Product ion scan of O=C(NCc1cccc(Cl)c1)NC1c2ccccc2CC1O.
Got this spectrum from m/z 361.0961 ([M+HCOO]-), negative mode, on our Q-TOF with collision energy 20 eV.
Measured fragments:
Major (> 30 %): m/z 297.0808, 166.0068, 315.0908
Moderate (5–30 %): m/z 130.0660, 148.0762, 138.0107, 287.0954
Minor (≤ 5 %): m/z 174.0561
